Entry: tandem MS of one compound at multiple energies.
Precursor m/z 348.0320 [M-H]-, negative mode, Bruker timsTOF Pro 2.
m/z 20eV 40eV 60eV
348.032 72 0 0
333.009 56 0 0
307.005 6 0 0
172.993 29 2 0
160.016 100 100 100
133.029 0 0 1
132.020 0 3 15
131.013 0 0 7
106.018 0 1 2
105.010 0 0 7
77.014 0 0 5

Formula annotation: C16H13Cl2N3O2. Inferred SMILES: Cc1noc2ncc(NC(=O)C(C)c3ccc(Cl)c(Cl)c3)cc12.
